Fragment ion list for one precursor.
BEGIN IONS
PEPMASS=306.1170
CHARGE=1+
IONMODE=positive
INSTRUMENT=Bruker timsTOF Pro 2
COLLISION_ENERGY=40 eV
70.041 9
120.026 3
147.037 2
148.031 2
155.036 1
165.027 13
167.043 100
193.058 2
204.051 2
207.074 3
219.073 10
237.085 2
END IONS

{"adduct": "[M+H]+", "formula": "C14H13F2N5O", "smiles": "N#Cc1cc(F)c(N2CCC(O)(Cn3ccnn3)C2)c(F)c1"}
